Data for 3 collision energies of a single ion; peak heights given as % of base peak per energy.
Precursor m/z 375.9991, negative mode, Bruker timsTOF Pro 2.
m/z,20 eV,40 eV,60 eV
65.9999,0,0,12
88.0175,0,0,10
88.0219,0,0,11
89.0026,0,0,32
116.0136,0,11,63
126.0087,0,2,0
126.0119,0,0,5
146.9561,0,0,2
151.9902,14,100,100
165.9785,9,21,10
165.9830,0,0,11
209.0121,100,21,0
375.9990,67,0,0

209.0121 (C9H6ClN2O2-) is most intense at low collision energy but is overtaken by 151.9902 (C7H3ClNO-) at high collision energy.
Adduct: [M-H]-
Fragments: 209.0121 C9H6ClN2O2-, 165.9785 C7H4NS2-, 151.9902 C7H3ClNO-, 116.0136 C7H2NO-
Formula: C16H12ClN3O2S2
Name: N-[2-chloro-4-(methylcarbamoyl)phenyl]-2-(thiophen-3-yl)-1,3-thiazole-5-carboxamide
Smiles: c1nc(-c2ccsc2)sc1C(=O)Nc1ccc(C(=O)NC)cc1Cl
